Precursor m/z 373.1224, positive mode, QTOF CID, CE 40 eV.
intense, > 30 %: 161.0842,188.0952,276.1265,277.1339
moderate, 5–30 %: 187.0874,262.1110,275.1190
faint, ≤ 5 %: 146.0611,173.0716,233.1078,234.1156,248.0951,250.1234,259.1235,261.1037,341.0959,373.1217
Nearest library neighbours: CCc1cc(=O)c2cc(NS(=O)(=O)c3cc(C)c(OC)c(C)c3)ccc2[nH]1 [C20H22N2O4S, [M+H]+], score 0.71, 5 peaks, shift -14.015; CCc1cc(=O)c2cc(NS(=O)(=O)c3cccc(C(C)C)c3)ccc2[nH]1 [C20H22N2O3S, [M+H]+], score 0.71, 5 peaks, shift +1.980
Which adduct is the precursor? [M+H]+
Q: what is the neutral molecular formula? C19H20N2O4S
Which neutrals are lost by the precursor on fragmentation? CH4O (methanol) to 341.0959
What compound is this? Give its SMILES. CCc1cc(=O)c2cc(NS(=O)(=O)c3cccc(COC)c3)ccc2[nH]1
